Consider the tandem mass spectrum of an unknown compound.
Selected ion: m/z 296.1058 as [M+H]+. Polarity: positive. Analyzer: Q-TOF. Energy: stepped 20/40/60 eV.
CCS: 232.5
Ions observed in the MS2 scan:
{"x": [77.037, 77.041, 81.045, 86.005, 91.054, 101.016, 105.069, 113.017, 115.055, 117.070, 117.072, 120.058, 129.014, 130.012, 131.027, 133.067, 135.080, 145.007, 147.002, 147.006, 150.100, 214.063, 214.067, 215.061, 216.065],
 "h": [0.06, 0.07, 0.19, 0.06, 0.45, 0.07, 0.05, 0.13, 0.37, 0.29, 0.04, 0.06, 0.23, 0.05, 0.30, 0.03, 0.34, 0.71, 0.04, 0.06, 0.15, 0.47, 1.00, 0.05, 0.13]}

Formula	C13H17N3O3S
Groups	sulfonamide; pyrrolidine; furan; imidazole
Smiles	Cc1ccc(C2CCCN2S(=O)(=O)c2cn(C)cn2)o1
